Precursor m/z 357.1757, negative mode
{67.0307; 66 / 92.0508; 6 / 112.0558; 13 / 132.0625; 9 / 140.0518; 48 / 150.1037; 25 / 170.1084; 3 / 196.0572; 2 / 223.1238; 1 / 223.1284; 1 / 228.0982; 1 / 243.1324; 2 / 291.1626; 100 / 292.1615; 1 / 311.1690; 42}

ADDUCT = [M+HCOO]-
NEUTRAL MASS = 312.1762
CANDIDATE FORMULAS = C17H26ClFN2 (+2.1 ppm), C16H31Cl2F (-3.8 ppm), C15H22F2N4O (+4.3 ppm), C18H21FN4 (+7.9 ppm); 23 CHNOPSFCl formulas within 10 ppm
FORMULA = C15H22F2N4O
FRAGMENTS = 311.1690 C15H21F2N4O-, 291.1626 C15H20FN4O-, 140.0518 C7H7FNO-
NAME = N-(4,4-difluorocyclohexyl)-4-(1H-imidazol-1-yl)piperidine-1-carboxamide
SMILES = O=C(NC1CCC(F)(F)CC1)N1CCC(n2ccnc2)CC1
INSTRUMENT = Bruker timsTOF Pro 2
COLLISION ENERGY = 40 eV
CCS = 185.5
